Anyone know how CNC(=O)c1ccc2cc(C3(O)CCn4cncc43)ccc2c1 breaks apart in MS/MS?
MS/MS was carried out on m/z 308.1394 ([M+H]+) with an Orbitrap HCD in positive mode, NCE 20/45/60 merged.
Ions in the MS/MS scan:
#MZ	I
95.0239	100.0
308.1399	75.6
113.0346	69.1
186.0918	43.8
129.0700	15.6
58.0287	9.6
212.0714	9.2
280.1090	6.8
155.0494	5.7
153.0337	4.0
168.0812	3.8
68.0130	3.6
